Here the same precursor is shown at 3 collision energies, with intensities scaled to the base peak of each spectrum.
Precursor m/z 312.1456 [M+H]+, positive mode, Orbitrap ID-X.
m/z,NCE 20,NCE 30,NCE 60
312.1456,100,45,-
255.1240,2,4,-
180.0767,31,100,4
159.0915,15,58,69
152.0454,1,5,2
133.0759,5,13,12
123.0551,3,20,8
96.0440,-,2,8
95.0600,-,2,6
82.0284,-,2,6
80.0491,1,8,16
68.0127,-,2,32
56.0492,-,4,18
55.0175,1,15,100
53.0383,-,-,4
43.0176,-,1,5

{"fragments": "180.0767 C8H10N3O2+; 159.0915 C10H11N2+; 133.0759 C8H9N2+; 56.0492 C3H6N+", "formula": "C16H17N5O2", "smiles": "Cc1nc2ccccc2n1C1CN(c2cc(=O)n(C)c(=O)[nH]2)C1"}
